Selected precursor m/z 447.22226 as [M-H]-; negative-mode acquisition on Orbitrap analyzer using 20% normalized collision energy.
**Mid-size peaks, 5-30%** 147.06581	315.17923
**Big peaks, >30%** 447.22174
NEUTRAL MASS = 448.2308
FORMULA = C21H36O10
CLASS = Terpene glycosides
SMILES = CC1(C)C2CCC(COC3OC(COC4OCC(O)(CO)C4O)C(O)C(O)C3O)C1C2
